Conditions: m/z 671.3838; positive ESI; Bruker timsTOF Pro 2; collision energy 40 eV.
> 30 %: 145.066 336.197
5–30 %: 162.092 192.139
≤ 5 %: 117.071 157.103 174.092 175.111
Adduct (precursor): [2M+H]+
What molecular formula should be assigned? C22H25NO2
Label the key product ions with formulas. 336.197 C22H26NO2+, 192.139 C12H18NO+, 162.092 C10H12NO+, 145.066 C10H9O+
Structural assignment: O=C(NCC1(c2ccccc2)CCOCC1)C1CC1c1ccccc1
